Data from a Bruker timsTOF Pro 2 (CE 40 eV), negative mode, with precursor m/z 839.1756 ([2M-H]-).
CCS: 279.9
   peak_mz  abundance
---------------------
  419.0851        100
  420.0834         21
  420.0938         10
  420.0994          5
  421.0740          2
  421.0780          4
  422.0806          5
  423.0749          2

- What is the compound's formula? C20H21ClN2O4S
